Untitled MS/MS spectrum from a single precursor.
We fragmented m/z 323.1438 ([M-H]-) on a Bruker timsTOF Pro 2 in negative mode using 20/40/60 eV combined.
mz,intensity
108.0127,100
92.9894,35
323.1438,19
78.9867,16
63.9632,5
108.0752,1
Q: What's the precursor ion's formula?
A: C16H23N2O3S-
Q: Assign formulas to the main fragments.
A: 108.0127 C2H6NO2S-; 92.9894 CH3NO2S-; 78.9867 CH3O2S-
Q: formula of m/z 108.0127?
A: C2H6NO2S-
Q: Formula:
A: C16H24N2O3S
Q: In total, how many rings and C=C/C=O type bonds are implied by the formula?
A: 6
Q: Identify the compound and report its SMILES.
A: CNS(=O)(=O)CC(=O)NCC1(c2ccc(C)c(C)c2)CCC1
